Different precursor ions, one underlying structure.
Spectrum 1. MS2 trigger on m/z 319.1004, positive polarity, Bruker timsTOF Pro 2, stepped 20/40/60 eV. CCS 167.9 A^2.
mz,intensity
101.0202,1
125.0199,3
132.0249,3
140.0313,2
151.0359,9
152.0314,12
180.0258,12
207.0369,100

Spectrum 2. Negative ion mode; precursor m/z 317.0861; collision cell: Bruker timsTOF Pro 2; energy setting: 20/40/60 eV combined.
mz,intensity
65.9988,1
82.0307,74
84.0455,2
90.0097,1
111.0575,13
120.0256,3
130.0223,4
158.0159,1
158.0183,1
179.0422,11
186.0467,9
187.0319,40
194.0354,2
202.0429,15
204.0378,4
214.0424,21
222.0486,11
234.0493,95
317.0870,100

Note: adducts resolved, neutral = 318.0931 from 319.1004 as [M+H]+, 318.0934 from 317.0861 as [M-H]-.
Q: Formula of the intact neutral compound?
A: C15H12F2N4O2
Q: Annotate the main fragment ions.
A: from the [M+H]+ precursor, 207.0369 C10H5F2N2O+
Q: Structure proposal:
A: Cc1cc(CNC(=O)c2c[nH]nc2-c2c(F)cccc2F)no1
